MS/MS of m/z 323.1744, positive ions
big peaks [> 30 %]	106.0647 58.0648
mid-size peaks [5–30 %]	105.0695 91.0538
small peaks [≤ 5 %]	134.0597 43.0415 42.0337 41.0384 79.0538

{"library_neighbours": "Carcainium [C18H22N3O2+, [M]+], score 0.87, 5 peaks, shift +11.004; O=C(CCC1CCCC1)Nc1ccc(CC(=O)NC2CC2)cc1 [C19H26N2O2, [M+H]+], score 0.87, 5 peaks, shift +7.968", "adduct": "[M+H]+", "candidate_formulas": "C15H22F4N2O (+0.9 ppm), C12H23F5N2O2 (-2.6 ppm), C20H22N2O2 (-3.1 ppm), C13H27FN4S2 (+3.1 ppm), C11H24FN6O2P (-3.5 ppm); 14 CHNOPSFCl formulas within 5 ppm", "formula": "C20H22N2O2", "precursor_ion": "C20H23N2O2+", "groups": "amide, benzene ring", "smiles": "O=C(CCc1ccccc1)Nc1ccc(CC(=O)NC2CC2)cc1", "instrument": "Orbitrap ID-X", "collision_energy": "NCE 60%"}
